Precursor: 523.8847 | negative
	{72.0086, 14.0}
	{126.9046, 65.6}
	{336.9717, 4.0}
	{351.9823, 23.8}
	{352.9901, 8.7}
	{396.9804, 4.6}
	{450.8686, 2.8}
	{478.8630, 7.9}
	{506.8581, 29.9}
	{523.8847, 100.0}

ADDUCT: [M-H]-
FORMULA: C15H13I2NO4
DIAGNOSTIC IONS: 126.9046 = iodide
CLASS: Amino acids, peptides, and analogues
GROUPS: carboxylic acid; phenol; primary amine; benzene ring
SMILES: NC(Cc1ccc(Oc2ccc(O)c(I)c2)c(I)c1)C(=O)O
NAME: 3,3'-Diiodo-L-thyronine
MAIN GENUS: Homo
INSTRUMENT: Orbitrap ID-X
COLLISION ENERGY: NCE 20
